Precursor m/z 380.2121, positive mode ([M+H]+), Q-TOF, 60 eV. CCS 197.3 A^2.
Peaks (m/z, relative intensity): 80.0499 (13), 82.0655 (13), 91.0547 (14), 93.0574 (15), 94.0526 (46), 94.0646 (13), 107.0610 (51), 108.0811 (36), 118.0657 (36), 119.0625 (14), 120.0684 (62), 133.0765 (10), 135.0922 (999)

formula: C18H29N5O2S
smiles: Cc1nn(CC(C)C)c(C)c1S(=O)(=O)N(C)Cc1cn2c(n1)CCCC2
